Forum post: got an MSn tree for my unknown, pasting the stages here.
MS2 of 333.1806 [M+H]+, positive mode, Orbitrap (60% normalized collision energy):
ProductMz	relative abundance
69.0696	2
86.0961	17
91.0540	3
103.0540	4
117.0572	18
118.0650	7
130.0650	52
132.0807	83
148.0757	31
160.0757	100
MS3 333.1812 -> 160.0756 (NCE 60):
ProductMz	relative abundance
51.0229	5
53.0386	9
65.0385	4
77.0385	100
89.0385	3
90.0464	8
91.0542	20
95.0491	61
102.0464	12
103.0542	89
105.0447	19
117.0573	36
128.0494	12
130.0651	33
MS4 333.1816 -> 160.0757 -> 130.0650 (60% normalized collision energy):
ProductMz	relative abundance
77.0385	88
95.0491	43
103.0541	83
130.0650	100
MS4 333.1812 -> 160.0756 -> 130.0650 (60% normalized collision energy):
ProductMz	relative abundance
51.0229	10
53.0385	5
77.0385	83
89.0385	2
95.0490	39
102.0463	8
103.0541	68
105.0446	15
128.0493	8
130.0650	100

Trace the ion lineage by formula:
C18H25N2O4+ -(C8H15NO3)-> C10H10NO+ -(CH2O)-> C9H8N+
C18H25N2O4+ -(C8H15NO3)-> C10H10NO+ -(CH2O)-> C9H8N+
Formula: C18H24N2O4
Class: Carboxylic acids and derivatives / Amino acids, peptides, and analogues
Name: (2S)-2-))3-(7-Methoxy-1H-indol-1-YL)propanoyl(amino-4-methylpentanoic acid
Smiles: COc1cccc2ccn(CCC(=O)NC(CC(C)C)C(=O)O)c12
